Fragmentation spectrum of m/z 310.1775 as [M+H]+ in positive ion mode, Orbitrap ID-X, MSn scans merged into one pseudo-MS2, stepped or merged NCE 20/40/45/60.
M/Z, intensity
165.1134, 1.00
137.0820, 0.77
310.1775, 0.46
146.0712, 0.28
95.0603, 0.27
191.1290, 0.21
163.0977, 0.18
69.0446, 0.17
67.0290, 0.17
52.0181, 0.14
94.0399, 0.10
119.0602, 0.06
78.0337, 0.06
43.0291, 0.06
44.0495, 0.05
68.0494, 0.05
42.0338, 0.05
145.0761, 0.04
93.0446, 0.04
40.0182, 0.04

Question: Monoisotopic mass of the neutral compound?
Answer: 309.1702
Question: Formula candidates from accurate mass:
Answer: C16H19N7 (+0.1 ppm), C13H28NO5P (-0.9 ppm), C14H28ClNO4 (-1.5 ppm), C15H29ClFNS (+2.9 ppm); 11 CHNOPSFCl formulas within 5 ppm
Question: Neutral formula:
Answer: C16H19N7
Question: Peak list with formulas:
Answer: 191.1290 C10H15N4+, 165.1134 C8H13N4+, 163.0977 C8H11N4+, 146.0712 C8H8N3+, 137.0820 C6H9N4+, 119.0602 C7H7N2+, 94.0399 C4H4N3+, 78.0337 C5H4N+
Question: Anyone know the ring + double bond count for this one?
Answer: 11
Question: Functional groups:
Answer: nitrile, pyridine, piperazine, pyrimidine
Question: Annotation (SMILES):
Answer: CCNc1ccnc(N2CCN(c3cccnc3C#N)CC2)n1
Question: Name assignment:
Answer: 3-{4-[4-(ethylamino)pyrimidin-2-yl]piperazin-1-yl}pyridine-2-carbonitrile
